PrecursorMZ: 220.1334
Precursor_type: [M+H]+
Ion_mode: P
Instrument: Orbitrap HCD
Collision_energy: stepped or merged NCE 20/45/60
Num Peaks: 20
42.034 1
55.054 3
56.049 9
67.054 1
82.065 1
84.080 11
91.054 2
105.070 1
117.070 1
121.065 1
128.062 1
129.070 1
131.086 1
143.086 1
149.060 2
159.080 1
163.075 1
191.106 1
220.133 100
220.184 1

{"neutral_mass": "219.1259", "fragments": "84.080 C5H10N+, 56.049 C3H6N+, 55.054 C4H7+", "formula": "C13H17NO2", "rdbe": "6", "class": "Organoheterocyclic compounds / Piperidines", "smiles": "COC(=O)c1ccc(C2CCNCC2)cc1"}
